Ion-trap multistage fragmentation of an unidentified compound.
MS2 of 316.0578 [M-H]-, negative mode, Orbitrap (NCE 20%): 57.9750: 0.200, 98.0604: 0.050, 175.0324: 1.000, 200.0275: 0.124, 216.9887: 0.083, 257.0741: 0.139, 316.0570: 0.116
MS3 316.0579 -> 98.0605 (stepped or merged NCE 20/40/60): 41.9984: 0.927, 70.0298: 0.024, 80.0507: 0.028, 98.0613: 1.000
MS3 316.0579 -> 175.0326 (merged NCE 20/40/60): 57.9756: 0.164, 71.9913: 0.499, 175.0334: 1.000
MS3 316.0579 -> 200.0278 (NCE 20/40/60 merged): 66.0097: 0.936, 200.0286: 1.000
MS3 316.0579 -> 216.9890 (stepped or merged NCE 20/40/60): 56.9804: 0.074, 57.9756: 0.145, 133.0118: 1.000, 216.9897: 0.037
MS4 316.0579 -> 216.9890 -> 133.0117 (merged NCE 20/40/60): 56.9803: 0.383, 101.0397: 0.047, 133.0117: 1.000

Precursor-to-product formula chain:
C15H14N3OS2- -(C10H6N2S2)-> C5H8NO-
C15H14N3OS2- -(C6H7NOS)-> C9H7N2S-
C15H14N3OS2- -(C5H9NO)-> C10H5N2S2-
Formula	C15H15N3OS2
Smiles	O=C(NC(=S)Nc1nc(-c2ccccc2)cs1)C1CCC1
